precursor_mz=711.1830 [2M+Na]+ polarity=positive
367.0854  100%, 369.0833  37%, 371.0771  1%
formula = C15H21ClN2O3S
instrument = Bruker timsTOF Pro 2
collision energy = stepped 20/40/60 eV
ccs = 270.9
